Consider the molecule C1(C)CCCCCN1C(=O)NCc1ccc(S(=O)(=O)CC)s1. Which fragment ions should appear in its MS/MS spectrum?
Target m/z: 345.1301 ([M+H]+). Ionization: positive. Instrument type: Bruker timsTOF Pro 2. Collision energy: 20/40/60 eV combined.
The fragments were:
# m/e, Relative
77.0061, 24
84.0815, 32
85.0112, 39
95.0863, 24
97.1019, 39
112.1126, 80
113.0060, 248
114.1283, 99
140.1074, 1000
189.0044, 31
345.1303, 397
